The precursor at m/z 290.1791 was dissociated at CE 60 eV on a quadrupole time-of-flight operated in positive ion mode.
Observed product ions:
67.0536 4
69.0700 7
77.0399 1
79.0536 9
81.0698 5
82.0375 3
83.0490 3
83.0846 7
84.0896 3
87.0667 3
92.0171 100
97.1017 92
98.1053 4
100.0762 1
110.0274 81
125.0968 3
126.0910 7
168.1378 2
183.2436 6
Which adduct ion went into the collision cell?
[M+H]+
Chemical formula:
C14H27NO3S
Annotation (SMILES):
CC(C)(C)S(=O)(=O)CCNC(=O)CC1CCCCC1
Name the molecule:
2-cyclohexyl-N-[2-(2-methylpropane-2-sulfonyl)ethyl]acetamide
